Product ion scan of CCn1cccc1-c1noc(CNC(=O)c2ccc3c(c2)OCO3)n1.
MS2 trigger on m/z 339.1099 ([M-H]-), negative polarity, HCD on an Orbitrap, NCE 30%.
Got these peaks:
41.998	100
147.032	5
148.040	22
164.034	56
176.034	22
192.030	5
219.040	25
